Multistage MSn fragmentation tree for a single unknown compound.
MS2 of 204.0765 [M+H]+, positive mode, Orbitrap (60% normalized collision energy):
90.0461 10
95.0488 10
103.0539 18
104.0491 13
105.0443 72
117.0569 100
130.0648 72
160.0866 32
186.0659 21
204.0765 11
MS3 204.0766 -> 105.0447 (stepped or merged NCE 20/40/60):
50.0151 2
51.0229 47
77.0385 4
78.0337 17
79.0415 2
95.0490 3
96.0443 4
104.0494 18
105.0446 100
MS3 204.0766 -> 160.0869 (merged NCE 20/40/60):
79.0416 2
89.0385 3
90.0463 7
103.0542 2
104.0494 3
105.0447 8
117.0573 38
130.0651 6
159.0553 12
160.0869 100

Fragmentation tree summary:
C10H10N3O2+ -(CO2)-> C9H10N3+
Q: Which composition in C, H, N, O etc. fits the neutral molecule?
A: C10H9N3O2
Q: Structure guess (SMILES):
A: Cn1cc(C(=O)O)c(-c2ccncc2)n1
